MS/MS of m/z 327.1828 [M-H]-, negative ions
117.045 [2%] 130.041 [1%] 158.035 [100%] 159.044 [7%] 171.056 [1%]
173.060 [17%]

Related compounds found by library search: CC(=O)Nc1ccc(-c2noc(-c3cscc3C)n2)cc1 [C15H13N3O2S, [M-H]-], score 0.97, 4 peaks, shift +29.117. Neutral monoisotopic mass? 328.1899. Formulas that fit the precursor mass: C10H26ClFN8O (-0.4 ppm), C18H24N4O2 (+0.5 ppm), C15H28ClF3N2 (+2.3 ppm), C10H28N6O4S (+2.4 ppm); 30 CHNOPSFCl formulas within 10 ppm. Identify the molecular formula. C18H24N4O2. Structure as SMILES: CC(=O)Nc1ccc(-c2noc(C(C)N3C(C)CCC3C)n2)cc1. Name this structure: N-(4-{5-[1-(2,5-dimethylpyrrolidin-1-yl)ethyl]-1,2,4-oxadiazol-3-yl}phenyl)acetamide. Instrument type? Bruker timsTOF Pro 2. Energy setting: 40 eV. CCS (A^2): 192.6.
